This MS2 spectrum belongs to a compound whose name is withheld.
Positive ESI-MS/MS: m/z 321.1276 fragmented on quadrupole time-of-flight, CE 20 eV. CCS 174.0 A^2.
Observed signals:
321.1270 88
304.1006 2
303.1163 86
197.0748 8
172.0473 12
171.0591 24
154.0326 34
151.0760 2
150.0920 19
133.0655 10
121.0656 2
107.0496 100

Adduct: [M+H]+
Neutral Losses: H2O (water) to 303.1163
Formula: C16H20N2O3S
Groups: amide; phenol; alcohol; benzene ring; thiazole
Smiles: CC(C)c1nc(C(=O)NC(CO)Cc2ccc(O)cc2)cs1
